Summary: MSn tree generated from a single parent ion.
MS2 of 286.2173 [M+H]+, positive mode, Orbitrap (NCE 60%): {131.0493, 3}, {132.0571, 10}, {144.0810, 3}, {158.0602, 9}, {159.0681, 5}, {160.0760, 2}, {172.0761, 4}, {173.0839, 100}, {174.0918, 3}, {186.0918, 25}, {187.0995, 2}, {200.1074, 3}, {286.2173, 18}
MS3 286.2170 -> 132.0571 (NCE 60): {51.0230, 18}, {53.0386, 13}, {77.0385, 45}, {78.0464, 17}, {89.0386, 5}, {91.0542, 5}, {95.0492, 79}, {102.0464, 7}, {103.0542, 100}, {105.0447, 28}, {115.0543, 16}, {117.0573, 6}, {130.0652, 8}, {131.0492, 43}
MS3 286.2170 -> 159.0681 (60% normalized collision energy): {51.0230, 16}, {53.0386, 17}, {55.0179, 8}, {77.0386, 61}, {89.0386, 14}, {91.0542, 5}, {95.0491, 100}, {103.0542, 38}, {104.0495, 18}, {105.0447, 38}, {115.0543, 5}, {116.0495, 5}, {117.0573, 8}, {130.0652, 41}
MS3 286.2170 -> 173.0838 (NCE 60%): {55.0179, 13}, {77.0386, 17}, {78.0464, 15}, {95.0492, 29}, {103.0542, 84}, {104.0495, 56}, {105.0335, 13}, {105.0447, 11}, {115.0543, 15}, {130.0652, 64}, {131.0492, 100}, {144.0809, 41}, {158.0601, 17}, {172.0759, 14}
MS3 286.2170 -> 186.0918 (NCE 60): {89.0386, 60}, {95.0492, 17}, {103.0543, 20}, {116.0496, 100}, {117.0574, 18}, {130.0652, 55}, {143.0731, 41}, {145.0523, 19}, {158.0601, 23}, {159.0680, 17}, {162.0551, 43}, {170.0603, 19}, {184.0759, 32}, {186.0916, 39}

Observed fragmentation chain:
C19H28NO+ -(C9H19)-> C10H9NO+
C19H28NO+ -(C8H17)-> C11H11NO+
C19H28NO+ -(C7H16)-> C12H12NO+
Neutral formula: C19H27NO
Canonical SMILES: CCCCCCCCCc1cc(=O)c2ccccc2n1C
Record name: 1-Methyl-2-nonylquinolin-4(1H)-one
What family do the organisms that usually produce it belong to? Rutaceae
